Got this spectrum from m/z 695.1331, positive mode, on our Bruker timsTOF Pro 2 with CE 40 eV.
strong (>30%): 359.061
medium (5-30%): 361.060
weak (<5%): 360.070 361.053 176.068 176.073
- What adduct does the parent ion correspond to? [2M+Na]+
- What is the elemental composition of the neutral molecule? C14H16N4O2S2
- Translate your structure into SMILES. CCC(C(=O)Nc1nc(-c2ccsc2)ns1)N1CCCC1=O
